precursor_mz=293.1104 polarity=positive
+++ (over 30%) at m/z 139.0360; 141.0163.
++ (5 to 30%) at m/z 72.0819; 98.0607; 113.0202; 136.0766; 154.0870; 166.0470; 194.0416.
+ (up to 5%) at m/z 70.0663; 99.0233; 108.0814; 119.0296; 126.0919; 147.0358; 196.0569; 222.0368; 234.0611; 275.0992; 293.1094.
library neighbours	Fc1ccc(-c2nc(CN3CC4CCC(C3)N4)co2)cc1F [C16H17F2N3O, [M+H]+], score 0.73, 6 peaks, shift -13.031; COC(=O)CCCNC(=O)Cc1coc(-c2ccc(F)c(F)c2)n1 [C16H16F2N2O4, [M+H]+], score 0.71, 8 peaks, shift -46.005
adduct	[M+H]+
formula	C15H14F2N2O2
precursor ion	C15H15F2N2O2+
fragments	166.0470 C9H6F2N+, 98.0607 C5H8NO+, 72.0819 C4H10N+
smiles	O=C(Cc1coc(-c2ccc(F)c(F)c2)n1)N1CCCC1
instrument	Bruker timsTOF Pro 2
collision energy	40 eV
ccs	164.7
